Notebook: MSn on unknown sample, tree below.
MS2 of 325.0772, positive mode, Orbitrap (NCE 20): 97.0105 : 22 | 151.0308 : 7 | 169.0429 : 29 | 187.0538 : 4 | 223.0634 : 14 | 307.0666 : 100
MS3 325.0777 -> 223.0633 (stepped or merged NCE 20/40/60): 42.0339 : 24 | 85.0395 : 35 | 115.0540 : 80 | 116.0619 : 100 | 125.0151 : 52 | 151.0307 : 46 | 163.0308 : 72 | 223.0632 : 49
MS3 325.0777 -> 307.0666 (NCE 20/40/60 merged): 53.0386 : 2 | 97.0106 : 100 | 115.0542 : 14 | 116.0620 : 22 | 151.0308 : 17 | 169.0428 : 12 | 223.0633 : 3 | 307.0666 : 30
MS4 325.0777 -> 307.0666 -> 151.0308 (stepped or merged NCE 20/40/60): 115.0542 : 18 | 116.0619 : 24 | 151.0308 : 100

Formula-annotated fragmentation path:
C15H18ClN2O2S+ -(C4H6OS)-> C11H12ClN2O+
C15H18ClN2O2S+ -(H2O)-> C15H16ClN2OS+ -(C6H8N2OS)-> C9H8Cl+
Q: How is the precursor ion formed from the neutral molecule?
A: [M+H]+
Q: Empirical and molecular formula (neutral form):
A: C15H17ClN2O2S
Q: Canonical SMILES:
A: O=C(NCCC(O)c1cccc(Cl)c1)NCc1cccs1
